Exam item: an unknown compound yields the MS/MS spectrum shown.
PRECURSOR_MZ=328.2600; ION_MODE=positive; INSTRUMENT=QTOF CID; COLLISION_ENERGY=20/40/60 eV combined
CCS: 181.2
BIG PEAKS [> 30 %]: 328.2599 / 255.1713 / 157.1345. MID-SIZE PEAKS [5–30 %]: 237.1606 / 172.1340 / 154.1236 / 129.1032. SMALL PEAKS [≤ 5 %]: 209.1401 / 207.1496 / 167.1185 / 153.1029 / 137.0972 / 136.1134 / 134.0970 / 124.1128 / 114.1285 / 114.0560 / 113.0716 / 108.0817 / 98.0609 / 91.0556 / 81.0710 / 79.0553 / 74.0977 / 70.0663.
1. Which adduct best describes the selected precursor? [M+H]+
2. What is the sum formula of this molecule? C17H33N3O3
3. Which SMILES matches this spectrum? CCN(CC)C(C)CNC(=O)N1CCCC1C1COCCC1O
